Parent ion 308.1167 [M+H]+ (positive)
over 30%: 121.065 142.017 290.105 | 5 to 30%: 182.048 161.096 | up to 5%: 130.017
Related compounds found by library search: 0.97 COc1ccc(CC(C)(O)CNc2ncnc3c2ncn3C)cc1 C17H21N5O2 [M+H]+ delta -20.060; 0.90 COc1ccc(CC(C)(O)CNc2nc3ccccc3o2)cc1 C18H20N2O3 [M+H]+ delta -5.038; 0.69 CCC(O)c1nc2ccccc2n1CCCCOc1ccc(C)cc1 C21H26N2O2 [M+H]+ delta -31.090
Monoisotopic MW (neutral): 307.1088
State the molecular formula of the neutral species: C15H18ClN3O2
Enter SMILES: c1(Cl)cnc(NCC(C)(O)Cc2ccc(OC)cc2)nc1
MS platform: Orbitrap ID-X
Energy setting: NCE 20
